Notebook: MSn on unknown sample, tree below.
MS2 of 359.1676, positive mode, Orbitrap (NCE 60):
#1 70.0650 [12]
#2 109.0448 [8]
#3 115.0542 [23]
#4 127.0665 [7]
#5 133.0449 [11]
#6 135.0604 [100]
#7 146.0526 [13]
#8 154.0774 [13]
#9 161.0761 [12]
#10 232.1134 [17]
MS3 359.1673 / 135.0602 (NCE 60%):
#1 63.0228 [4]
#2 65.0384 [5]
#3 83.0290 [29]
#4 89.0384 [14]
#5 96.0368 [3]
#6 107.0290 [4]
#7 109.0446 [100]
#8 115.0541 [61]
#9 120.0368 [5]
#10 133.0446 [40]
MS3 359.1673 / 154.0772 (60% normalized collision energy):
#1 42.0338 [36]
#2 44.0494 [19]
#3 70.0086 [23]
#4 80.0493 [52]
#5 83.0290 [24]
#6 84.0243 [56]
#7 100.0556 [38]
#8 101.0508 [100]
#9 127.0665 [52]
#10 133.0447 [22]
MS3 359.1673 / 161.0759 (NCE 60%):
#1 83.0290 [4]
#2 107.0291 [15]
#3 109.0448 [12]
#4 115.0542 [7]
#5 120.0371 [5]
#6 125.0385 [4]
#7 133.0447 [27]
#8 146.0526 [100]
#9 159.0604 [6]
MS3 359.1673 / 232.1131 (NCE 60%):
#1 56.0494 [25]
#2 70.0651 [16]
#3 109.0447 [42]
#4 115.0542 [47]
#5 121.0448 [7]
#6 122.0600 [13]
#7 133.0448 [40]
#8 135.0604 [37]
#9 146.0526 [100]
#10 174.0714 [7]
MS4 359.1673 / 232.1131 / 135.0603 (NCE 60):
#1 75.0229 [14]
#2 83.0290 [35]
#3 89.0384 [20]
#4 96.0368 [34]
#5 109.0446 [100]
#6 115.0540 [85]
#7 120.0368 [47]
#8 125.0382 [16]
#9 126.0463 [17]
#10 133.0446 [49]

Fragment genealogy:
C19H21F2N4O+, minus C10H13FN4O gives C9H8F+
C19H21F2N4O+, minus C12H12FNO gives C7H9FN3+
C19H21F2N4O+, minus C5H6FN3 gives C14H15FNO+, minus C5H7NO gives C9H8F+
ADDUCT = [M+H]+
FORMULA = C19H20F2N4O
SMILES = Cc1ncnc(N2CCN(C(=O)C3(c4ccc(F)cc4)CC3)CC2)c1F
